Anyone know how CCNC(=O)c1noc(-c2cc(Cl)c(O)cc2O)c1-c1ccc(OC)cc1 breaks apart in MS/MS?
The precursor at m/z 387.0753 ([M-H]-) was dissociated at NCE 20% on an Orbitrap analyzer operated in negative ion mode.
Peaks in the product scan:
strong (>30%): 387.0740 [C19H16ClN2O5-] 316.0371 [C16H11ClNO4-] 217.0979 [C12H13N2O2-] 186.9802 168.9698
medium (5-30%): 351.0974 [C19H15N2O5-] 315.0294 307.1078 [C18H15N2O3-] 301.0137 289.0266 274.0033 273.0317 202.0745 [C11H10N2O2-] 142.9905 [C6H4ClO2-]
weak (<5%): 146.0611 [C9H8NO-] 124.9799 [C6H2ClO-]
